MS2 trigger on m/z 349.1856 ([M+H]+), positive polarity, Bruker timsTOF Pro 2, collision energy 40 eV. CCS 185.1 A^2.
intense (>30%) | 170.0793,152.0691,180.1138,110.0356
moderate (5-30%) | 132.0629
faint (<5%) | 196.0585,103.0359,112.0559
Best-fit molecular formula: C15H23F3N4O2
Assigned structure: CC(C)CCn1ccc(NC(=O)N2CCC(O)(C(F)(F)F)CC2)n1
